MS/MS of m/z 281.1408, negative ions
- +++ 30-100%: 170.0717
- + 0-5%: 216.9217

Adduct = [M-H]-
Neutral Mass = 282.1481
Candidate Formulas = C16H18N4O (+0.1 ppm), C12H23FO6 (+0.7 ppm), C13H27FOS2 (-2.3 ppm), C8H22N6O3S (+2.4 ppm), C11H18F4N4 (+4.7 ppm); 9 CHNOPSFCl formulas within 5 ppm
Formula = C16H18N4O
Precursor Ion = C16H17N4O-
Fragments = 170.0717 C10H8N3-
Smiles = N(C(=O)NC1(C)CCC1)c1cnc(-c2ccccc2)nc1
Instrument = Orbitrap ID-X
Collision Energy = 30% (normalized)
